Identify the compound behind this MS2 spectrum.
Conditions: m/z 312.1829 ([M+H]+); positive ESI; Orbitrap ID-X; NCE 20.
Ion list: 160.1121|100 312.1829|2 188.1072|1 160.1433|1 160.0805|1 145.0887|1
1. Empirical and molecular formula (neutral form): C17H21N5O
2. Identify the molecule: N,N-dimethyl-4-{1-[3-(1H-1,2,4-triazol-1-yl)azetidine-1-carbonyl]cyclopropyl}aniline
3. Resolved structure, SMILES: CN(C)c1ccc(C2(C(=O)N3CC(n4cncn4)C3)CC2)cc1
